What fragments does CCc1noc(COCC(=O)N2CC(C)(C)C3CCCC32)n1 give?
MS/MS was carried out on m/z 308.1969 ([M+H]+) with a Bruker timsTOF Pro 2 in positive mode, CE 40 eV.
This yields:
(81.071,0.191)
(83.061,0.427)
(95.087,0.046)
(100.040,0.036)
(109.102,0.052)
(111.056,0.375)
(121.102,0.038)
(123.118,0.198)
(127.051,0.050)
(138.129,0.366)
(141.067,1.000)
(152.145,0.610)
(169.062,0.272)
(180.139,0.076)
(182.155,0.061)
(210.150,0.268)
CCS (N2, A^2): 174.2
